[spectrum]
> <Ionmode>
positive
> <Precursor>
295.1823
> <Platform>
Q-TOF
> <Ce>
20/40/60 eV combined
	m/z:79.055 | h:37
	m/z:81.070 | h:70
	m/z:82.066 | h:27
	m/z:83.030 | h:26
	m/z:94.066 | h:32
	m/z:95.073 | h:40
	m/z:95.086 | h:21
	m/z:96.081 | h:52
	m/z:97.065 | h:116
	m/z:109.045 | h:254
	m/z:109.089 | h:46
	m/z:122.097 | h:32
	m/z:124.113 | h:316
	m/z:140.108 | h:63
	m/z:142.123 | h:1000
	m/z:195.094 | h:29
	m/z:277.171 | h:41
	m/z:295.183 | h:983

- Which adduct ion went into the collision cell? [M+H]+
- Neutral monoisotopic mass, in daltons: 294.1744
- Calculated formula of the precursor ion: C16H24FN2O2+
- List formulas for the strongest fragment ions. 142.123 C8H16NO+; 124.113 C8H14N+; 109.045 C7H6F+; 97.065 C6H9O+; 81.070 C6H9+
- Give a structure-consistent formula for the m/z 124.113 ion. C8H14N+
- Single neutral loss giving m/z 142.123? C8H8FNO
- Which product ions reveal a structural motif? 109.045 = fluorobenzyl
- What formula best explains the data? C16H23FN2O2
- What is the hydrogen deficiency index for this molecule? 6
- Substructure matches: amide, alcohol, tertiary amine, benzene ring, piperidine, aryl fluoride
- In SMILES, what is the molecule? CC(O)C1CCN(CC(=O)NCc2ccc(F)cc2)CC1
- State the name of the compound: N-[(4-fluorophenyl)methyl]-2-[4-(1-hydroxyethyl)piperidin-1-yl]acetamide
